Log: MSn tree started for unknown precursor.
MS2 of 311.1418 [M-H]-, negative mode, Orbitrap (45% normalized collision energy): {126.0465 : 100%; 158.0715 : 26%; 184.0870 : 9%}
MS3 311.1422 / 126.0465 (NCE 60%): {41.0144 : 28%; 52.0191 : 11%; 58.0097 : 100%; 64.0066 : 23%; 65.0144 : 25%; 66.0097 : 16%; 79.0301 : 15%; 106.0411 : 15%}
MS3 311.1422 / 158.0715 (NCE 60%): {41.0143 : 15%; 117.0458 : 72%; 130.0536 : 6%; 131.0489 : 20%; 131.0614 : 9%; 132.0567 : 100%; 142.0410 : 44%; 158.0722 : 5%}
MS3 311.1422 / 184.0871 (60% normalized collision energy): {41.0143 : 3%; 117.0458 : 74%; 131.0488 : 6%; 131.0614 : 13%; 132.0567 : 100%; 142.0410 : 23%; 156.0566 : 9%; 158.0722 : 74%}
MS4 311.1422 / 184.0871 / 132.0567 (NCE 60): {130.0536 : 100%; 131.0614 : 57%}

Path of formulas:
C16H16FN6-, minus C11H11N3 gives C5H5FN3-
C16H16FN6-, minus C7H8FN3 gives C9H8N3-
C16H16FN6-, minus C5H6FN3 gives C11H10N3-, minus C4H4 gives C7H6N3-
Suggest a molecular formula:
C16H17FN6
Inferred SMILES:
Cc1ncnc(N2CCN(c3nc4ccccc4[nH]3)CC2)c1F
